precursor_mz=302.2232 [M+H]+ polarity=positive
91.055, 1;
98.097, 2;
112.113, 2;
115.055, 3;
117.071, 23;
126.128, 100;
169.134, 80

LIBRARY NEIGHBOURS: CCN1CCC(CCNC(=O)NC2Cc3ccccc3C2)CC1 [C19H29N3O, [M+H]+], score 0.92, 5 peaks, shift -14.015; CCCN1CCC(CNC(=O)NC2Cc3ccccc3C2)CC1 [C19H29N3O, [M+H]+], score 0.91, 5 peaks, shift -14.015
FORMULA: C18H27N3O
PRECURSOR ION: C18H28N3O+
FRAGMENTS: 169.134 C9H17N2O+, 126.128 C8H16N+, 117.071 C9H9+
NAME: 3-(2,3-dihydro-1H-inden-2-yl)-1-[2-(1-methylpiperidin-4-yl)ethyl]urea
SMILES: CN1CCC(CCNC(=O)NC2Cc3ccccc3C2)CC1
INSTRUMENT: Bruker timsTOF Pro 2
COLLISION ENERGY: 40 eV
CCS: 175.6
